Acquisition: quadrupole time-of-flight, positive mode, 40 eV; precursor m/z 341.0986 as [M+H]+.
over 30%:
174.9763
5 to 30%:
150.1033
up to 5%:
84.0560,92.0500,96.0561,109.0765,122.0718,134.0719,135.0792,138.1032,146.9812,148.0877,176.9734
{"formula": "C15H15ClF2N4O", "fragments": "174.9763 C7H2ClF2O+; 146.9812 C6H2ClF2+; 122.0718 C6H8N3+", "smiles": "Cc1nc(C2CCCCN2C(=O)c2ccc(F)c(Cl)c2F)n[nH]1"}
